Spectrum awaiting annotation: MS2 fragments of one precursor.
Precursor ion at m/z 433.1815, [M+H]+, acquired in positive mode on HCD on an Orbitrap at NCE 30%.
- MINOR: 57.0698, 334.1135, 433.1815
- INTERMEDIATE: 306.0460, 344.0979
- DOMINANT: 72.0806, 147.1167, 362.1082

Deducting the [M+H]+ adduct from the precursor gives 433.1815 - 1.0073 = 432.1742 Da.
Mass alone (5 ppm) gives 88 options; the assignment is C22H29ClN4OS, error -1.9 ppm, RDBE 10.
Formulas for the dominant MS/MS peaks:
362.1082 C18H21ClN3OS+, loss of pyrrolidine (C4H9N)
344.0979 C18H19ClN3S+, loss of C4H11NO
306.0460 C14H13ClN3OS+, loss of C8H17N
147.1167 C11H15+, loss of C11H15ClN4OS
72.0806 C4H10N+, loss of C18H20ClN3OS
Cleavage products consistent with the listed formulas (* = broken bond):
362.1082 *C(CNC(=O)c1nc(SC)ncc1Cl)c1ccc(C(C)(C)C)cc1
306.0460 *c1ccc(C(*)CNC(=O)c2nc(SC)ncc2Cl)cc1
147.1167 *C(*)c1ccc(C(C)(C)C)cc1
72.0806 *N1CCCC1
Identified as CSc1ncc(Cl)c(C(=O)NCC(c2ccc(C(C)(C)C)cc2)N2CCCC2)n1 (molecular formula C22H29ClN4OS).
